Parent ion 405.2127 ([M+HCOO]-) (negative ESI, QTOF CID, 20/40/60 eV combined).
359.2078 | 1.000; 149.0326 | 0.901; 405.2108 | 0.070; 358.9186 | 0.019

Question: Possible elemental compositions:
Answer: C17H27F3N4O (+2.2 ppm), C15H24N10O (+2.9 ppm), C14H28N6O5 (+6.6 ppm), C19H30F2O4 (+9.1 ppm); 32 CHNOPSFCl formulas within 10 ppm
Question: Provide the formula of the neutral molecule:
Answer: C17H27F3N4O
Question: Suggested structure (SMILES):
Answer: CC(C)C(CNC(=O)c1cn(C)nc1C(F)(F)F)N1CCCCCC1
